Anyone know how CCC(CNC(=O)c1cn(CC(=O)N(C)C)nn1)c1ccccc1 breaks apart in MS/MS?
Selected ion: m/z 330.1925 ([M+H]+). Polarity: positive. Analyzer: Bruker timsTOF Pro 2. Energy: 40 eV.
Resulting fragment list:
LARGE (>30%): 86.0611,91.0554
MEDIUM (5-30%): 82.0297,82.0666,112.0640,125.0720,153.0665
SMALL (<5%): 98.0618,113.0720,127.0876,130.0673,155.0869,156.0820,160.1129,182.0958,184.1126
CCS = 183.5
